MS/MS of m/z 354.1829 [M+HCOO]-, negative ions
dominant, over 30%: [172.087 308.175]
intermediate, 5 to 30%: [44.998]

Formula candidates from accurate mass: C19H23N3O (+1.9 ppm), C17H28NO2P (-3.5 ppm), C9H24FN9S (-4.0 ppm); 8 CHNOPSFCl formulas within 5 ppm
What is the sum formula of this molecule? C19H23N3O
Major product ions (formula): 308.175 C19H22N3O-
Enter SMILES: Cc1nc2ccc(NC(=O)CC3CC4CCC3C4)cc2nc1C
Which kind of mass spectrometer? Orbitrap ID-X
Which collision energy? NCE 15/20/60 merged
